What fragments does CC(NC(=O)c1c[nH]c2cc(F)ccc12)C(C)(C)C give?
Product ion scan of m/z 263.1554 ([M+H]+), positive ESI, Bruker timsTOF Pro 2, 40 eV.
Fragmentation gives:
(109.0452,20)
(134.0407,8)
(136.0562,100)
(162.0354,59)
(179.0622,5)
CCS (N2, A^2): 163.8
